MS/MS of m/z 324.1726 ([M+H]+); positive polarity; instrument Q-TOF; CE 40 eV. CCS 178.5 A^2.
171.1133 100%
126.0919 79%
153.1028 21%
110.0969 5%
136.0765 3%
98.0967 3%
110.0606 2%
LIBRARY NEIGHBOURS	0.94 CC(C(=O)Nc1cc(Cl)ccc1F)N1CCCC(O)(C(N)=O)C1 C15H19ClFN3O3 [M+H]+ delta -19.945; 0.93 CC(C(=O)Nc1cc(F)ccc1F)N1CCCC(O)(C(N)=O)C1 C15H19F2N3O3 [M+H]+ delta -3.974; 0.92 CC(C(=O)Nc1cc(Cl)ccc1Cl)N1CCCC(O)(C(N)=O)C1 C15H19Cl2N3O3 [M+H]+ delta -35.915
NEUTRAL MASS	323.1645
FORMULA	C16H22FN3O3
PRECURSOR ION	C16H23FN3O3+
SMILES	Cc1ccc(NC(=O)C(C)N2CCCC(O)(C(N)=O)C2)c(F)c1
